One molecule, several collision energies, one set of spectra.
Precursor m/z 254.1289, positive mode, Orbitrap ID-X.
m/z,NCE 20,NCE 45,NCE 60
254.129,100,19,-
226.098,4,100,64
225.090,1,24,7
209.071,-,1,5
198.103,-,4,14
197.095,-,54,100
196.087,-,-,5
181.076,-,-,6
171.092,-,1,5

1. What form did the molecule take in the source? [M+H]+
2. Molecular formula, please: C15H15N3O
3. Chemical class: Benzoquinolines
4. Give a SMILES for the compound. CCOc1ccc2nc3cc(N)ccc3c(N)c2c1
5. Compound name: Ethacridine
